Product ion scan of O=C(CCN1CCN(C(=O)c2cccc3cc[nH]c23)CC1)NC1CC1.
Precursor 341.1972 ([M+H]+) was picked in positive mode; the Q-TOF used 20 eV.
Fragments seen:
**30-100%** 242.129; 341.198
**5-30%** 99.092; 144.045
CCS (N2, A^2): 191.3
